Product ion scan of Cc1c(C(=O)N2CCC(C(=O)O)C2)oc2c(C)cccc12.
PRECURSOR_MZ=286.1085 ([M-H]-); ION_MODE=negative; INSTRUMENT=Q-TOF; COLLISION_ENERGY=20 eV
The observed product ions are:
	(117.072 8)
	(145.066 100)
	(242.120 38)
	(286.108 52)
